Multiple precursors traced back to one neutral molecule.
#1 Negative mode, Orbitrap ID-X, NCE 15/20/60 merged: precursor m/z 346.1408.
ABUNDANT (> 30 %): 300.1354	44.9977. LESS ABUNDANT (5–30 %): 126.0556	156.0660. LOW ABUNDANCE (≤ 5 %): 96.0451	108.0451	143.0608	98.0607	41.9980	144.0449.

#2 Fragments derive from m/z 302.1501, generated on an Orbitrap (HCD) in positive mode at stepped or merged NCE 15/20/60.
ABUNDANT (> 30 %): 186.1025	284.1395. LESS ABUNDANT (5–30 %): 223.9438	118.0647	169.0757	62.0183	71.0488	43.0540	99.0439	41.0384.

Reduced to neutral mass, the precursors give 301.1426 from 346.1408 as [M+HCOO]-; 301.1428 from 302.1501 as [M+H]+.
Molecular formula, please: C16H19N3O3. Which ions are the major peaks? from the [M+H]+ precursor, 284.1395 C16H18N3O2+; 186.1025 C11H12N3+; 169.0757 C11H9N2+; 118.0647 C8H8N+; 71.0488 C4H7O+. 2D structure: C(=O)(NCC(O)c1ccc(-n2cccn2)cc1)C1CCOC1.
